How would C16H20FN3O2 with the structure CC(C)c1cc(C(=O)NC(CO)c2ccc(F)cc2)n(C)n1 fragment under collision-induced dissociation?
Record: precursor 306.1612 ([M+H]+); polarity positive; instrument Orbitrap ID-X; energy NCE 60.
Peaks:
41.038 2 (C3H5+), 42.034 3 (C2H4N+), 43.054 3 (C3H7+), 44.013 2 (CH2NO+), 56.049 5, 83.060 100 (C4H7N2+), 91.054 9 (C7H7+), 109.039 5 (C5H5N2O+), 119.049 2 (C8H7O+), 121.045 9 (C8H6F+), 125.107 7 (C7H13N2+), 126.066 21 (C5H8N3O+), 128.107 2, 151.087 3 (C8H11N2O+), 162.035 26 (C9H5FNO+), 168.113 9 (C8H14N3O+)
